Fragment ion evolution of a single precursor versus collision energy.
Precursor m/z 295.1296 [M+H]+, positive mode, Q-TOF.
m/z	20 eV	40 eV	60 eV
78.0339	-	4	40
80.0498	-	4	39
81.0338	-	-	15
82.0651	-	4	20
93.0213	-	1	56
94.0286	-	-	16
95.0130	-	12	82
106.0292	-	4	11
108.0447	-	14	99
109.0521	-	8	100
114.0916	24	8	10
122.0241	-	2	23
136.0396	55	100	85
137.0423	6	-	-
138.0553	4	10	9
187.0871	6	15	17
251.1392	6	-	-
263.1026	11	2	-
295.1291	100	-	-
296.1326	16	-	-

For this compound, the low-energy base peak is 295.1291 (C14H19N2O5+) and the high-energy base peak is 109.0521 (C6H7NO+).
{"fragments": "263.1026 C13H15N2O4+; 187.0871 C11H11N2O+; 138.0553 C7H8NO2+; 136.0396 C7H6NO2+; 122.0241 C6H4NO2+; 114.0916 C6H12NO+; 109.0521 C6H7NO+; 108.0447 C6H6NO+", "formula": "C14H18N2O5", "smiles": "COCC1(C(=O)O)CCCN1C(=O)c1ccc(OC)nc1"}
